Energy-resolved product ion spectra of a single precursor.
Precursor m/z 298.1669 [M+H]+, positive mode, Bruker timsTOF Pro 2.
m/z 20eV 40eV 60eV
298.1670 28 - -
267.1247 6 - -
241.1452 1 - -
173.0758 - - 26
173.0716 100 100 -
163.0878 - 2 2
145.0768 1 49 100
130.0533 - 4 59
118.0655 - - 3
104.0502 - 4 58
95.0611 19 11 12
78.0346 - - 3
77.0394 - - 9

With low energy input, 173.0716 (C10H9N2O+) is the prominent product ion; with high energy input, 145.0768 (C9H9N2+) is.
Fragments	173.0716 C10H9N2O+; 145.0768 C9H9N2+; 130.0533 C8H6N2+; 95.0611 C5H7N2+
Formula	C16H19N5O
Name	N,1,2-trimethyl-N-[(1-methyl-1H-imidazol-2-yl)methyl]-1H-1,3-benzodiazole-5-carboxamide
Smiles	n1(C)c(C)nc2cc(C(=O)N(C)Cc3nccn3C)ccc21
